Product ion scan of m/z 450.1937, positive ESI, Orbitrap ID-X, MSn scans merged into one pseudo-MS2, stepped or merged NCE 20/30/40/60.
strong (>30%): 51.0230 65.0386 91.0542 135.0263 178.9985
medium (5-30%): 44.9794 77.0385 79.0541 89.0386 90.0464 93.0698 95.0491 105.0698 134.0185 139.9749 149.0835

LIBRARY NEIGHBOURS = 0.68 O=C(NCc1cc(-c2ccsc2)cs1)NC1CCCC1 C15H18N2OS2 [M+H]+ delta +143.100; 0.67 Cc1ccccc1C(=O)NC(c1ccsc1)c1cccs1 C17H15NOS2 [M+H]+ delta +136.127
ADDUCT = [M+H]+
NEUTRAL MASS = 449.1847
FORMULA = C27H31NOS2
FRAGMENTS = 178.9985 C9H7S2+; 105.0698 C8H9+; 95.0491 C6H7O+; 93.0698 C7H9+; 91.0542 C7H7+; 77.0385 C6H5+; 65.0386 C5H5+; 51.0230 C4H3+
DIAGNOSTIC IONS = 91.0542 = benzyl/tropylium; 77.0385 = phenyl
CLASS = Bi- and oligothiophenes
GROUPS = tertiary amine, benzene ring, thiophene, alkyne
SMILES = CCN(CC=CC#CC(C)(C)C)Cc1cccc(OCc2cc(-c3ccsc3)cs2)c1
